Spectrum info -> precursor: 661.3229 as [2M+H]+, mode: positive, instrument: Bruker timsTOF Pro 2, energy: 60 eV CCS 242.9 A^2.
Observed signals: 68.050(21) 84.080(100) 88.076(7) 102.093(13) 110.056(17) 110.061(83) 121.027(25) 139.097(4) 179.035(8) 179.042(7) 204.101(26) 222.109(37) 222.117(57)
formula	C18H22N2O4
smiles	Cc1noc(C)c1COc1ccccc1C(=O)N1CCC(C)(O)C1
